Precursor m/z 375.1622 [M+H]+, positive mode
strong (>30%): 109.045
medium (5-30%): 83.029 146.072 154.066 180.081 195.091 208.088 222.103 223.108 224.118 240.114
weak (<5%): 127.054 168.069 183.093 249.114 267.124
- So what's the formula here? C22H19FN4O
- Fragment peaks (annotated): 224.118 C14H14N3+, 154.066 C8H9FNO+, 109.045 C7H6F+
- Elucidated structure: Cc1nn(C)c2nc(-c3ccccc3)cc(C(=O)NCc3ccccc3F)c12
- Instrument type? Bruker timsTOF Pro 2
- CE: 60 eV
- Collision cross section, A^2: 194.4
